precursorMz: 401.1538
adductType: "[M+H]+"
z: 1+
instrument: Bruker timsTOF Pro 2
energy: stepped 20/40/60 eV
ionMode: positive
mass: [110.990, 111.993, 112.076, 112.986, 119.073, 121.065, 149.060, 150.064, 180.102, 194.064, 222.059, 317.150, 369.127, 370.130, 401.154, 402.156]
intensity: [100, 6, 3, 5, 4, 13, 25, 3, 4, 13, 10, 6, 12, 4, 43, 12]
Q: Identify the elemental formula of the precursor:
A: C21H25N2O4S+
Q: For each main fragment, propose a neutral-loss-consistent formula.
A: 369.127 C20H21N2O3S+; 317.150 C17H21N2O4+; 222.059 C11H12NO2S+; 194.064 C10H12NOS+; 149.060 C9H9O2+; 121.065 C8H9O+; 119.073 C8H9N+; 110.990 C5H3OS+
Q: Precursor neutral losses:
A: CH4O (methanol) to 369.127
Q: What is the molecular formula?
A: C21H24N2O4S
Q: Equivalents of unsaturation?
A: 11
Q: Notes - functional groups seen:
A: ester; amide; methoxy; benzene ring; piperidine; thiophene
Q: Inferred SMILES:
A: C(=O)(c1cccs1)N1CCC(C(=O)N(C)Cc2ccc(C(=O)OC)cc2)CC1
